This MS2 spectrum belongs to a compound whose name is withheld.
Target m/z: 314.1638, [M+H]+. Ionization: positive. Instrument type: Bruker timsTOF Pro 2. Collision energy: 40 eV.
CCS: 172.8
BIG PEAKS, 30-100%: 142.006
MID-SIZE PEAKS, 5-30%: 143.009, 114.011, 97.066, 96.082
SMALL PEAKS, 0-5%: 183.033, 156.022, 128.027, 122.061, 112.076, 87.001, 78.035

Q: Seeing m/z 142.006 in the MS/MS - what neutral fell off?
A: C9H20N2O
Q: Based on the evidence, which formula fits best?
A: C15H24ClN3O2
Q: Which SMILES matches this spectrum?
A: Cn1cc(Cl)cc1C(=O)N1CCC(CO)(NC(C)C)CC1
